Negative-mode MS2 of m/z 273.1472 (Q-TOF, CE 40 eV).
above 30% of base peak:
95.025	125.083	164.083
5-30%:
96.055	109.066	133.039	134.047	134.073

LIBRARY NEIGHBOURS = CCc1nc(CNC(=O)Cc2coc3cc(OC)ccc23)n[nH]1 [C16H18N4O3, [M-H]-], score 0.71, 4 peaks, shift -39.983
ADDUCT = [M-H]-
CANDIDATE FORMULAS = C13H18N6O (+1.0 ppm), C10H19FN6O2 (-3.2 ppm), C17H22O3 (-8.8 ppm); 14 CHNOPSFCl formulas within 10 ppm
FORMULA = C13H18N6O
GROUPS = tertiary amine, pyrrolidine
SMILES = CCc1nc(CN2CCCC2c2ccc(O)nn2)n[nH]1
